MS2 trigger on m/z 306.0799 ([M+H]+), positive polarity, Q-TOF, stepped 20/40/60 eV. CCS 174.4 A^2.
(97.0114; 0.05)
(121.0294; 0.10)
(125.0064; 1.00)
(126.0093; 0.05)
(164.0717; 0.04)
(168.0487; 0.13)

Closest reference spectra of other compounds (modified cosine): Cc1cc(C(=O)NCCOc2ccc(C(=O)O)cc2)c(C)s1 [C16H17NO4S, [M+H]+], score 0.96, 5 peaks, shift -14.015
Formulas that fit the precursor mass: C15H15NO4S (+1.5 ppm), C9H21Cl2N3O2S (-1.7 ppm), C8H12F5N5S (-2.4 ppm), C10H10F3N5O3 (-3.1 ppm); 53 CHNOPSFCl formulas within 10 ppm
Give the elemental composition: C15H15NO4S
Q: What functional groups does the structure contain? carboxylic acid, amide, benzene ring, thiophene
Propose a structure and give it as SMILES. Cc1ccc(C(=O)NCCOc2ccc(C(=O)O)cc2)s1
Library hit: 4-{2-[(5-methylthiophen-2-yl)formamido]ethoxy}benzoic acid
